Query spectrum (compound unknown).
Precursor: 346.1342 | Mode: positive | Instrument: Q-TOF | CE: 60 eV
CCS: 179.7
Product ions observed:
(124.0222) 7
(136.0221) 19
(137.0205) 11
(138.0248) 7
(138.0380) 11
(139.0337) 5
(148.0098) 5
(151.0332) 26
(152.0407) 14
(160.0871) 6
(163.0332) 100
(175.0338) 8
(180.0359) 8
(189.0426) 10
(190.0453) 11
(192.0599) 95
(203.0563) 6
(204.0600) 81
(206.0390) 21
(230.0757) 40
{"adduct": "[M+H]+", "formula": "C16H19N5O2S", "smiles": "COC1CC(c2nnc(C)o2)N(c2nc(C)nc3scc(C)c23)C1"}
